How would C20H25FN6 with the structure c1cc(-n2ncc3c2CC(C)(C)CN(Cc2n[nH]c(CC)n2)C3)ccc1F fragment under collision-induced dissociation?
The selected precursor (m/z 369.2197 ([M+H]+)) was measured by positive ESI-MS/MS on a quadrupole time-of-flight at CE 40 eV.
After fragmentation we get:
abundant (30-100%)	125.083 [C5H9N4+]; 189.084 [C11H10FN2+]
less abundant (5-30%)	110.072 [C5H8N3+]; 111.080; 139.099 [C6H11N4+]; 162.072; 172.057 [C11H7FN+]; 174.060 [C10H7FN2+]; 179.130 [C9H15N4+]; 180.138 [C9H16N4+]; 229.115 [C14H14FN2+]; 231.130 [C14H16FN2+]; 245.146 [C15H18FN2+]; 272.157 [C16H19FN3+]; 369.220 [C20H26FN6+]
Ion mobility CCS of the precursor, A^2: 192.0
